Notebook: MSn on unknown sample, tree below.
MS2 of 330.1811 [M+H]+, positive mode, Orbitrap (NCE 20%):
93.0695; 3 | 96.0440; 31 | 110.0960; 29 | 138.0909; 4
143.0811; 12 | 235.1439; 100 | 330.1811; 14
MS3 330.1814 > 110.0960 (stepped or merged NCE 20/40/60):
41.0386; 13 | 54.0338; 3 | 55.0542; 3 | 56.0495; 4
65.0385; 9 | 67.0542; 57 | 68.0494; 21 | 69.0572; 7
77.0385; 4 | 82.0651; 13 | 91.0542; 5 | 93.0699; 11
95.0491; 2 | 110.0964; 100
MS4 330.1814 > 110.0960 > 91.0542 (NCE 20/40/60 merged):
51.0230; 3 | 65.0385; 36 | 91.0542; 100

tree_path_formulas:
C18H24N3O3+ -(C11H12N2O3)-> C7H12N+ -(H5N)-> C7H7+
{"formula": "C18H23N3O3", "smiles": "O=C1CCC(C(=O)N2C3CCC2CC(Oc2ccccn2)C3)CN1"}
